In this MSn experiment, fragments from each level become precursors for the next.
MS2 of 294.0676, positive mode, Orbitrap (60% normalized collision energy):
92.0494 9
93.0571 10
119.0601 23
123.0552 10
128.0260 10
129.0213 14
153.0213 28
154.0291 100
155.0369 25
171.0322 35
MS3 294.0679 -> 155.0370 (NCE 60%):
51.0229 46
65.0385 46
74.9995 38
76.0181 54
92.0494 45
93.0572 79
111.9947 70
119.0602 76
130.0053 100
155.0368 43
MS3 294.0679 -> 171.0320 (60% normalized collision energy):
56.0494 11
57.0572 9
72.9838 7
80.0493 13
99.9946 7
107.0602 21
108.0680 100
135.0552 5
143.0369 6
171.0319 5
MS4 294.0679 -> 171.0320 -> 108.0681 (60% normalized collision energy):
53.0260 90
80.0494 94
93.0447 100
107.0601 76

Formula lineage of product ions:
C10H17ClN3O3S+ -(C3H9NO3S)-> C7H8ClN2+
{"adduct": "[M+H]+", "formula": "C10H16ClN3O3S", "smiles": "CCNc1ncc(S(=O)(=O)NCCOC)cc1Cl"}
